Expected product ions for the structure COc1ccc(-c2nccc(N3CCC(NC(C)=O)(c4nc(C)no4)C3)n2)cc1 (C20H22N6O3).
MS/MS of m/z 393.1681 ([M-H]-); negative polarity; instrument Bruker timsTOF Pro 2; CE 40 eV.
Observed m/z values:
Large: 200.083 [C11H10N3O-], 267.125 [C15H15N4O-], 309.136 [C17H17N4O2-] | Medium: 187.090, 210.066 [C12H8N3O-], 213.105 [C13H13N2O-], 240.114 [C14H14N3O-], 250.098 [C15H12N3O-]
